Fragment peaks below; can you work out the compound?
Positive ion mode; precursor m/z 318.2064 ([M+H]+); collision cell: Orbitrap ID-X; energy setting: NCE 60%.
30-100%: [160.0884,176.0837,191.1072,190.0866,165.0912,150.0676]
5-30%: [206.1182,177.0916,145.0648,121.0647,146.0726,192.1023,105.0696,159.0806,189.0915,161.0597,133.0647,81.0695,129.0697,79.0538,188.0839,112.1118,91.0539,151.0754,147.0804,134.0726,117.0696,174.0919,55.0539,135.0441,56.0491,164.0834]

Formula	C19H27NO3
Smiles	COc1cc2c(cc1OC)C1CC(=O)C(CC(C)C)CN1CC2
Name	Tetrabenazine
